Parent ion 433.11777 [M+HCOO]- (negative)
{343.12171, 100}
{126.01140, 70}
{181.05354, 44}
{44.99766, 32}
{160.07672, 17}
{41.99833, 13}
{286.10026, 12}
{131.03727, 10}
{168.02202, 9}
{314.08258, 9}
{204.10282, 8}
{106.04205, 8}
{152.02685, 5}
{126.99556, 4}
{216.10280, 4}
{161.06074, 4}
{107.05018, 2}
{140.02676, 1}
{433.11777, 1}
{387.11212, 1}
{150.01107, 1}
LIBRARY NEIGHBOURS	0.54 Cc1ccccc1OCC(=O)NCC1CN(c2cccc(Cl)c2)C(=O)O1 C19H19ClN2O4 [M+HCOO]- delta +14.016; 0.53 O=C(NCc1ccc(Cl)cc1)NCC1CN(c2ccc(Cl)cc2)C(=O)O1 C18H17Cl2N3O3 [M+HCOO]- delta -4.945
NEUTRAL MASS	388.1190
FORMULA	C20H21ClN2O4
FRAGMENTS	343.12171 C19H20ClN2O2-, 181.05354 C9H10ClN2-, 126.01140 C6H5ClN-
SMILES	CCOc1ccc(CC(=O)NCC2CN(c3ccc(Cl)cc3)C(=O)O2)cc1
INSTRUMENT	Orbitrap ID-X, MSn scans merged into one pseudo-MS2
COLLISION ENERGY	NCE 15/20/40/60 merged
